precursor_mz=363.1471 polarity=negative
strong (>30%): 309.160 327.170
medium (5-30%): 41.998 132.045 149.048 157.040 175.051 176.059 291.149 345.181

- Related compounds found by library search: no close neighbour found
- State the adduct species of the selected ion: [M+Cl]-
- Exact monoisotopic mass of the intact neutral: 328.1787
- Formula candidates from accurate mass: C11H28N4O5S (-1.0 ppm), C9H22F2N8O3 (-1.8 ppm), C17H26F2N2S (-2.4 ppm), C19H24N2O3 (-3.0 ppm), C10H26FN6O3P (-3.4 ppm); 17 CHNOPSFCl formulas within 5 ppm
- From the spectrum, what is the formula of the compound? C19H24N2O3
- Peak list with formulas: 327.170 C19H23N2O3-; 309.160 C19H21N2O2-; 176.059 C9H8N2O2-; 175.051 C9H7N2O2-; 157.040 C9H5N2O-; 132.045 C8H6NO-; 41.998 CNO-
- DBE: 9
- State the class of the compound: Benzoic acids and derivatives
- Name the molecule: labetalol
- Write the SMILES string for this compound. CC(CCc1ccccc1)NCC(O)c1ccc(O)c(C(N)=O)c1
- Instrument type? Orbitrap ID-X, MSn scans merged into one pseudo-MS2
- Which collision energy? stepped or merged NCE 15/20/40/60
